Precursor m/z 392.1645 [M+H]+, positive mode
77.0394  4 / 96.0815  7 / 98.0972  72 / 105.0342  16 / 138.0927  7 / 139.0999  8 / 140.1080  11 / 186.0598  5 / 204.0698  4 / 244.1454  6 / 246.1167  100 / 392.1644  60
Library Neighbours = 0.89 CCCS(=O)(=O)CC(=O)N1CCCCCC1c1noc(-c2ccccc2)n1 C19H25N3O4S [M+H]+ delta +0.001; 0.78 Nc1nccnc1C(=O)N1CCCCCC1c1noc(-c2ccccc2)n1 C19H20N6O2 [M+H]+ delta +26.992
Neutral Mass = 391.1566
Formula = C19H25N3O4S
Diagnostic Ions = 77.0394 = phenyl
Groups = amide; sulfone; benzene ring
Smiles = CC(C)S(=O)(=O)CC(=O)N1CCCCCC1c1noc(-c2ccccc2)n1
Instrument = Bruker timsTOF Pro 2
Collision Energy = 20/40/60 eV combined
Ccs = 186.1
